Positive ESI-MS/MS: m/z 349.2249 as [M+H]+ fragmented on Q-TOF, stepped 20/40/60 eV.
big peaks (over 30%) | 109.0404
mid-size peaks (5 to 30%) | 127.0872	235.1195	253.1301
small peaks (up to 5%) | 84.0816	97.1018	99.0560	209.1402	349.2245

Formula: C18H28N4O3. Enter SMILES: Cn1cc(C(=O)NC2CCN(C(=O)OCC3CCCCC3)CC2)cn1. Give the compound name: cyclohexylmethyl 4-(1-methyl-1H-pyrazole-4-amido)piperidine-1-carboxylate.
